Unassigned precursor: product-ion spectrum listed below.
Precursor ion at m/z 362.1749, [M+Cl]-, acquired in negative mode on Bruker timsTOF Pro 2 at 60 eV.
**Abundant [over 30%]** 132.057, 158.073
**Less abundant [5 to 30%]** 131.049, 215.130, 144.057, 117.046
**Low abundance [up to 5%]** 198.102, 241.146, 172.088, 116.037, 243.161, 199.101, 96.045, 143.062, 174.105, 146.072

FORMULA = C18H25N5O
SMILES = CC(C(=O)NC1CC1)N1CCCN(c2nc3ccccc3[nH]2)CC1
